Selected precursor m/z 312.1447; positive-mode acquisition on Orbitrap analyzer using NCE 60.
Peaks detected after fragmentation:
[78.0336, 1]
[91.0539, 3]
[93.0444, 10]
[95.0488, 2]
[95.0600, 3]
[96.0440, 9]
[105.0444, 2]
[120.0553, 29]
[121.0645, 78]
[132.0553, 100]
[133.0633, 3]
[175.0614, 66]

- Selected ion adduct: [M+H]+
- Write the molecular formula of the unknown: C16H17N5O2
- Canonical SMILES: COc1ccc(CNC(=O)NCc2nnc3ccccn23)cc1
